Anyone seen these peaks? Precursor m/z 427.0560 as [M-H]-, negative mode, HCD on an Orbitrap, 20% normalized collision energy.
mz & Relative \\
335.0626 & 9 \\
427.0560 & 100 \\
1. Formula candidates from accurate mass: C18H21ClN2O4S2 (+0.3 ppm), C11H20F3N2O8PS (+0.6 ppm), C19H8F4N6O2 (-2.8 ppm); 164 CHNOPSFCl formulas within 5 ppm
2. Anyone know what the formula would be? C18H21ClN2O4S2
3. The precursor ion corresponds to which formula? C18H20ClN2O4S2-
4. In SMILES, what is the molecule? O=S(=O)(Nc1ccc(Cl)c(N2CCCS2(=O)=O)c1)c1c(C)cc(C)cc1C
